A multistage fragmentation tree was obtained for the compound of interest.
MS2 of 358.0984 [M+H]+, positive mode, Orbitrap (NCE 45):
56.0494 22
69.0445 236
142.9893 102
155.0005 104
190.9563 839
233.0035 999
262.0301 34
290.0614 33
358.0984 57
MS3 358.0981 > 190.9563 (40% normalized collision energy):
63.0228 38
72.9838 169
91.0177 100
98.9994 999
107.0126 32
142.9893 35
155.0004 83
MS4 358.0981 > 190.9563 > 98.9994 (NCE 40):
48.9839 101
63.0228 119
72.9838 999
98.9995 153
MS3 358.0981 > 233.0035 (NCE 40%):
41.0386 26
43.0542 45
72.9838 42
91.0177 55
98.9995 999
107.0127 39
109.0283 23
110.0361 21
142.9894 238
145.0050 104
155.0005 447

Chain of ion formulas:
C15H21ClN3O3S+ -(C9H17N3)-> C6H4ClO3S+ -(CO3S)-> C5H4Cl+
C15H21ClN3O3S+ -(C6H11N3)-> C9H10ClO3S+
Q: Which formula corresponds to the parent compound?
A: C15H20ClN3O3S
Q: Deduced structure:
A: CCCOc1cc(S(=O)(=O)NCCCn2ccnc2)ccc1Cl
